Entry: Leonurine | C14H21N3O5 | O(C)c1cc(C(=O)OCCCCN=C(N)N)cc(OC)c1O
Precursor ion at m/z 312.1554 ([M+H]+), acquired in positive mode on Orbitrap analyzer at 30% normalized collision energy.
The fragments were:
72.0804|29 97.0757|20 114.1023|49 132.1130|16 181.0496|100 312.1563|8
